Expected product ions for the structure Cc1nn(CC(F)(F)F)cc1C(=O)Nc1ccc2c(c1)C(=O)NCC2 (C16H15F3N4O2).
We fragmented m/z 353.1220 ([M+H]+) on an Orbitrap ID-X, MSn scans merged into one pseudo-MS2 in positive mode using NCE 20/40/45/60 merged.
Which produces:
52.0308 [0.03]
53.0022 [0.06]
54.0100 [0.06]
67.0178 [0.03]
82.0287 [0.07]
93.0447 [0.05]
94.0525 [0.05]
95.0603 [0.02]
110.0212 [0.04]
121.0396 [0.05]
122.0474 [0.04]
165.0633 [0.07]
171.0364 [0.11]
191.0425 [1.00]
353.1221 [0.24]
